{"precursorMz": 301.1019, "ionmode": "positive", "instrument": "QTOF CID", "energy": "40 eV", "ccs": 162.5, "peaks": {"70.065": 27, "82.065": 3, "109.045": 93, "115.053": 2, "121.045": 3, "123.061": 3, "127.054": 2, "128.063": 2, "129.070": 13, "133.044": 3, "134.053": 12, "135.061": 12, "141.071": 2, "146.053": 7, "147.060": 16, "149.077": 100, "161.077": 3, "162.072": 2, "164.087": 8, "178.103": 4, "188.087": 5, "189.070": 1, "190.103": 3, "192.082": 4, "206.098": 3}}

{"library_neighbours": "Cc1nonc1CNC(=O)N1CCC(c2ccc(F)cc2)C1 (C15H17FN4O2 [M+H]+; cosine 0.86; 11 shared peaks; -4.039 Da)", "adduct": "[M+H]+", "formula": "C13H17FN2O3S", "fragments": "149.077 C10H10F+; 147.060 C10H8F+; 129.070 C10H9+; 109.045 C7H6F+; 70.065 C4H8N+", "diagnostic_ions": "109.045 = fluorobenzyl; 70.065 = pyrrolinium (proline/pyrrolidine immonium)", "smiles": "CNS(=O)(=O)CC(=O)N1CCCC1c1cccc(F)c1"}
